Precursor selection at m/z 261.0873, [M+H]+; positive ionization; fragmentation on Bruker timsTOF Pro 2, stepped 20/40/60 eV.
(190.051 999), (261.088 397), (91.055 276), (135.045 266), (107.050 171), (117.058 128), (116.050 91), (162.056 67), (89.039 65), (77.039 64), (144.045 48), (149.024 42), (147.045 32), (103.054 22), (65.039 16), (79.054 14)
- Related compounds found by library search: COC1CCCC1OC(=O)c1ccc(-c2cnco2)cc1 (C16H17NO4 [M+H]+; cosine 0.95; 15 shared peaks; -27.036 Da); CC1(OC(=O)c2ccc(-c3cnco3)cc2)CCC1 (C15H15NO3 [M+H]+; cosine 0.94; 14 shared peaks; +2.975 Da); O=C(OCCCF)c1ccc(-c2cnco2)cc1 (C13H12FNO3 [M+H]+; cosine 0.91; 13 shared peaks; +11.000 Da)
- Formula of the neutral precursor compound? C13H12N2O4
- For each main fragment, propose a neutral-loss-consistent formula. 190.051 C10H8NO3+, 117.058 C8H7N+, 107.050 C7H7O+
- Structure, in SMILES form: O(C(=O)c1ccc(-c2cnco2)cc1)C(C)C(N)=O
- Compound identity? 1-carbamoylethyl 4-(1,3-oxazol-5-yl)benzoate
